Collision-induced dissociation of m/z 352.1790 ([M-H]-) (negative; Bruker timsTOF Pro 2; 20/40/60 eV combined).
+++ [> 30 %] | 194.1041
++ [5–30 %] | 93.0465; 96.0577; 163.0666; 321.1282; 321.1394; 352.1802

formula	C19H23N5O2
smiles	CNC(=O)C1Cn2c(C)nnc2CN1C(=O)CCC=Cc1ccccc1
